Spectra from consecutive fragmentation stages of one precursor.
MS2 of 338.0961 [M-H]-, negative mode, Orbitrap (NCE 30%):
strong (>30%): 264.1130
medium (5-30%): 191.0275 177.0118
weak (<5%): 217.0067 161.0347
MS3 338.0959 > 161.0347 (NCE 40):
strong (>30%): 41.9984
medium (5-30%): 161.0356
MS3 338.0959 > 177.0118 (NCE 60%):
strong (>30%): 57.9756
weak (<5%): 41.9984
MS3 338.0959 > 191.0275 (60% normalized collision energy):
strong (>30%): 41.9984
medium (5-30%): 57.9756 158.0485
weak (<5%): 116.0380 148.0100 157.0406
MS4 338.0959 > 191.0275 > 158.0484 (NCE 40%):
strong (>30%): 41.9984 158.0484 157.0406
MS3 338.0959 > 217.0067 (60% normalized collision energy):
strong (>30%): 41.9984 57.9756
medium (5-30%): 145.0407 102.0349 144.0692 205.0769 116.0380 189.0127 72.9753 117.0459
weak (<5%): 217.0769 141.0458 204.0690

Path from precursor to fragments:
C18H16N3O2S- -(C10H11NO)-> C8H5N2OS-
C18H16N3O2S- -(C9H9NO)-> C9H7N2OS- -(HS)-> C9H6N2O-
C18H16N3O2S- -(C8H11N)-> C10H5N2O2S-
Formula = C18H17N3O2S
Smiles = Cc1cccc(C)c1NC(=O)CSc1nc(=O)c2ccccc2[nH]1
